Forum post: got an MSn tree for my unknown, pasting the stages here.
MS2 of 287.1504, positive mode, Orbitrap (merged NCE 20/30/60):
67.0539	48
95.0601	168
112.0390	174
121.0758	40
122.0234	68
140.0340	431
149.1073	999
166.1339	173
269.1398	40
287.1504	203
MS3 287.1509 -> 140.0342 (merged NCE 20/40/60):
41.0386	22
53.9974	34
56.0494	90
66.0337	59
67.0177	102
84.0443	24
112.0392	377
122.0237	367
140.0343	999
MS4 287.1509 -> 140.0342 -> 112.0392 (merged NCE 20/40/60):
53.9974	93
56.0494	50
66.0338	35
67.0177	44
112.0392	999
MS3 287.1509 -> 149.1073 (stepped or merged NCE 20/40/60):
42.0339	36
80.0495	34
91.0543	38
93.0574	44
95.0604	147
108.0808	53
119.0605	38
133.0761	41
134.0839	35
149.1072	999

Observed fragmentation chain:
C15H19N4O2+ -(C6H6N2O2)-> C9H13N2+
In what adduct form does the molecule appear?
[M+H]+
So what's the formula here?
C15H18N4O2
Structure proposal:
Cn1nccc1C1CCCCN1C(=O)c1ccc[nH]c1=O
Which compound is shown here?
3-[2-(1-methyl-1H-pyrazol-5-yl)piperidine-1-carbonyl]pyridin-2-ol
